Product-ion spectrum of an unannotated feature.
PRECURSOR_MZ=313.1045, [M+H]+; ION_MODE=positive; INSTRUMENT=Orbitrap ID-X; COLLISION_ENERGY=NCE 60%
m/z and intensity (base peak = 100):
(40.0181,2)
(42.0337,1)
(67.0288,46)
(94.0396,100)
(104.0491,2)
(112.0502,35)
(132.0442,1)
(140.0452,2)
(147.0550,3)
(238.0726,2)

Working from [M+H]+: M = 313.1045 - 1.0073 = 312.0972 Da.
Mass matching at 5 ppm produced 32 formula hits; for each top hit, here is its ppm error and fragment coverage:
C14H12N6O3 +0.4 ppm, 100%
C9H13ClN10O +3.2 ppm, 100%
C11H13FN6O4 -3.2 ppm, 100%
C9H12F4N6O2 +4.6 ppm, 98%
C12H17N4O4P -4.9 ppm, 99%
Fragment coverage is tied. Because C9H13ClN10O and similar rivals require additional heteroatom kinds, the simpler C14H12N6O3 is chosen (+0.4 ppm; RDBE 12).
Main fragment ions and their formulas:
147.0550 C8H7N2O+, loss of C6H6N4O2
94.0396 C4H4N3+, loss of C10H9N3O3
It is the C14H12N6O3 compound drawn as Nc1nccnc1C(=O)Nc1cccc(N2C(=O)CNC2=O)c1.
